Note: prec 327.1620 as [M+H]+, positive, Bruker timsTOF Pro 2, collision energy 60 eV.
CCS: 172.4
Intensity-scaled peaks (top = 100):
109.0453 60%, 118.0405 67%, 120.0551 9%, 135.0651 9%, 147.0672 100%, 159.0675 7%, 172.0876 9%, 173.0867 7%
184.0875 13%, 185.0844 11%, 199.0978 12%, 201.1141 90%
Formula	C18H19FN4O
Groups	alcohol; aniline nitrogen; benzene ring; pyrrolidine; pyrimidine; aryl fluoride
Name	{3-[(4-fluorophenyl)methyl]-1-{7H-pyrrolo[2,3-d]pyrimidin-4-yl}pyrrolidin-3-yl}methanol
Smiles	OCC1(Cc2ccc(F)cc2)CCN(c2ncnc3[nH]ccc23)C1
